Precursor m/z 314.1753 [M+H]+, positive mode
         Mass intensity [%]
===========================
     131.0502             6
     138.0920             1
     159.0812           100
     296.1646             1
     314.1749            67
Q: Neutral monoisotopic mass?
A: 313.1678
Q: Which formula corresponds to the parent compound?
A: C19H23NO3
Q: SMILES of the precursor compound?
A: O=C(O)C1CN(C(=O)c2ccc(C3CCC3)cc2)CC1C1CC1
Q: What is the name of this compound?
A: (3R,4R)-1-(4-cyclobutylbenzoyl)-4-cyclopropylpyrrolidine-3-carboxylic acid
Q: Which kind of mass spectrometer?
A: Bruker timsTOF Pro 2
Q: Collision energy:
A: 20 eV
Q: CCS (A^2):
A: 180.9
